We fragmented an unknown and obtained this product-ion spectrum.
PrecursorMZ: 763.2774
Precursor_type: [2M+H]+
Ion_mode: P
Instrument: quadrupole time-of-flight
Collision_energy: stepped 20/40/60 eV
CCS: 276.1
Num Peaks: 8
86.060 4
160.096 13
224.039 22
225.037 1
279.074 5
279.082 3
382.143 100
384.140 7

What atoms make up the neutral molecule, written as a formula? C17H23N3O5S
Which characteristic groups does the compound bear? amide, aniline nitrogen, sulfonamide, benzene ring
Structure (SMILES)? CN(C)C(=O)COC1CN(C(=O)c2ccc(N3CCCS3(=O)=O)cc2)C1
